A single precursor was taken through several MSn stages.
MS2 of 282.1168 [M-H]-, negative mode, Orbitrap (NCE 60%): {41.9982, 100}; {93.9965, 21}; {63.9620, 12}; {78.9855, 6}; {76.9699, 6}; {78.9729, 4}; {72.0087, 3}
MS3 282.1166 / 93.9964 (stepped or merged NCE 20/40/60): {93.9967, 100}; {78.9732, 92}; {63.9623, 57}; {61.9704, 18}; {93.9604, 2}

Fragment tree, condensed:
C14H20NO3S-, minus C13H16O gives CH4NO2S-
1. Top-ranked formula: C14H21NO3S
2. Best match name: reparixin
3. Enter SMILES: CC(C)Cc1ccc(C(C)C(=O)NS(C)(=O)=O)cc1
